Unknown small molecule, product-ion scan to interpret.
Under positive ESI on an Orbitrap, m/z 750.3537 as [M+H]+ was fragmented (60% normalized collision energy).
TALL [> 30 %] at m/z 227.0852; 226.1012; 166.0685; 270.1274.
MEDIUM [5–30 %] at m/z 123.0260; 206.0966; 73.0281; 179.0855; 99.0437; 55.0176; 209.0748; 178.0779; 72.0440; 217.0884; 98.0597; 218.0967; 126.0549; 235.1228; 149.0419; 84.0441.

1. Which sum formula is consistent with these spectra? C39H51N5O8S
2. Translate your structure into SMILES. O=C(CCCCC1SCC2NC(=O)NC21)NCCOCCOCCOCCOCCC(=O)NCCC(=O)N1Cc2ccccc2C#Cc2ccccc21
3. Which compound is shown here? DBCO-PEG4-Biotin
